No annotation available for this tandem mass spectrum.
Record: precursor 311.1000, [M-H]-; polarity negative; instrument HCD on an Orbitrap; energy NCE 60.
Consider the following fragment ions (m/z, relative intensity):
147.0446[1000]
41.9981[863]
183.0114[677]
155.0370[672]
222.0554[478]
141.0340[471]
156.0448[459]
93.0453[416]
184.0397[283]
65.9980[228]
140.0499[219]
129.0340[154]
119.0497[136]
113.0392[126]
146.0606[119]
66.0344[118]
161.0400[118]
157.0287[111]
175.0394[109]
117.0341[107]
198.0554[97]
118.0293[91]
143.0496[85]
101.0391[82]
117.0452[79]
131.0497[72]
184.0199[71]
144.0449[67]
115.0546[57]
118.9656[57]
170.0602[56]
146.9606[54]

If [M-H]- is correct, the neutral compound is 311.1000 + 1.0073 = 312.1073 Da.
Of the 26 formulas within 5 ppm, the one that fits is C15H15F3N2O2 (-4.1 ppm, RDBE 8).
Diagnostic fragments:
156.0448 C10H6NO-, loss of C5H8F3NO
155.0370 C10H5NO-, loss of C5H9F3NO
147.0446 C9H7O2-, loss of C6H7F3N2
141.0340 C10H5O-, loss of C5H9F3N2O
140.0499 C10H6N-, loss of C5H8F3NO2
93.0453 C5H5N2-, loss of C10H9F3O2
41.9981 CNO-, loss of C14H14F3NO; cyanate
Our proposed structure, O1c2ccccc2CC(C(=O)NCCCC#N)C1C(F)(F)F, matches the formula C15H15F3N2O2.
